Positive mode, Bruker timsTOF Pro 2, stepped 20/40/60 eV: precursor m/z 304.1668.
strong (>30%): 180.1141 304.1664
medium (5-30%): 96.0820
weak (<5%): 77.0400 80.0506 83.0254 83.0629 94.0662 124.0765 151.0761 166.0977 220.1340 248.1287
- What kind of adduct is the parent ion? [M+H]+
- Best-fit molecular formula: C16H21N3O3
- Propose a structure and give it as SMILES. COc1ccccc1OCCN1CCC(c2nc(C)no2)C1
